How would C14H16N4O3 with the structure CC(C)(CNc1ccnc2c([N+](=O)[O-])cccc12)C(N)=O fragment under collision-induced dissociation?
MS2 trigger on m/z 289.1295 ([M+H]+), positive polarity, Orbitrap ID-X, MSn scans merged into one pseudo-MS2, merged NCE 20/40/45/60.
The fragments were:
above 30% of base peak:
155.0602 [C10H7N2+]; 156.0680 [C10H8N2+]; 202.0608 [C10H8N3O2+]; 289.1295 [C14H17N4O3+]
5-30%:
129.0446 [C8H5N2+]; 129.0571 [C9H7N+]; 170.0474 [C10H6N2O+]; 171.0551 [C10H7N2O+]; 198.1149 [C13H14N2+]; 216.0403; 244.1079 [C13H14N3O2+]; 272.1030 [C14H14N3O3+]
